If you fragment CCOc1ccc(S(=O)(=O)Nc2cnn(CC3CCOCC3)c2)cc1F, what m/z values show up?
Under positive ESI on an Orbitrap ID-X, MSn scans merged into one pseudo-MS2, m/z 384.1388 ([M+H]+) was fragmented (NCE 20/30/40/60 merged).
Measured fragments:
[41.039, 5]
[43.018, 7]
[55.054, 4]
[57.033, 7]
[67.054, 8]
[69.070, 23]
[79.054, 9]
[81.070, 14]
[96.055, 5]
[97.065, 24]
[99.080, 79]
[158.991, 4]
[180.113, 11]
[181.121, 5]
[286.066, 8]
[384.138, 100]
